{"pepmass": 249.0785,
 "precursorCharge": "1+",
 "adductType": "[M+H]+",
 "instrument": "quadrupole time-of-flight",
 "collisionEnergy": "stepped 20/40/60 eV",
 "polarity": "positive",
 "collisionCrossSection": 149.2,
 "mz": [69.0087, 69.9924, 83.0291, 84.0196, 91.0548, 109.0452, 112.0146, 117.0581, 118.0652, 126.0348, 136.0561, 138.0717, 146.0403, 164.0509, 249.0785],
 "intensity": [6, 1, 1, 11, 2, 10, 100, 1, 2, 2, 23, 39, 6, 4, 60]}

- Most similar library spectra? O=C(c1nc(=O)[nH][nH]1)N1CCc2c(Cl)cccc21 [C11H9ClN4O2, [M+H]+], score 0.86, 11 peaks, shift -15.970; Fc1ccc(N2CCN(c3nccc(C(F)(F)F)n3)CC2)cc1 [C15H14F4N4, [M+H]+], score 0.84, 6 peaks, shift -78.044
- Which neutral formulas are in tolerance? C11H9FN4O2 (+1.1 ppm), C13H13ClN2O (-1.7 ppm), C10H16O5S (-2.5 ppm), C10H14ClFN2O2 (-6.3 ppm), C14H16S2 (+7.6 ppm); 22 CHNOPSFCl formulas within 10 ppm
- Which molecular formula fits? C11H9FN4O2
- Fragment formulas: 138.0717 C8H9FN+; 136.0561 C8H7FN+; 112.0146 C3H2N3O2+; 109.0452 C7H6F+; 84.0196 C2H2N3O+
- Which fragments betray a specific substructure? 109.0452 = fluorobenzyl
- Number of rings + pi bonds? 9
- Annotated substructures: amide, benzene ring, aryl fluoride
- Best-matching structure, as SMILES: O=C(c1nc(=O)[nH][nH]1)N1CCc2ccc(F)cc21
- Compound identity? 5-(6-fluoro-2,3-dihydro-1H-indole-1-carbonyl)-2,3-dihydro-1H-1,2,4-triazol-3-one
